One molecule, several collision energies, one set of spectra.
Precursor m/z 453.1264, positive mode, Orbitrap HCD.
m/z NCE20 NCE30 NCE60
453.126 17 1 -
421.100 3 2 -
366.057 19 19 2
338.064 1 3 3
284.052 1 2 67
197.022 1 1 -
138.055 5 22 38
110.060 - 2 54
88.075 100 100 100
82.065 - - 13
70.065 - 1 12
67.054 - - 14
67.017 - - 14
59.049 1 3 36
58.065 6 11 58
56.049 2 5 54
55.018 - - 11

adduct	[M+H]+
fragments	366.057 C15H16N3O4S2+, 284.052 C11H14N3O2S2+, 138.055 C7H8NO2+, 110.060 C6H8NO+, 88.075 C4H10NO+, 82.065 C5H8N+, 70.065 C4H8N+, 67.017 C4H3O+
formula	C19H24N4O5S2
smiles	COCCN1CC(C(=O)Nc2nc3ccc(S(=O)(=O)N4CCCC4)cc3s2)CC1=O
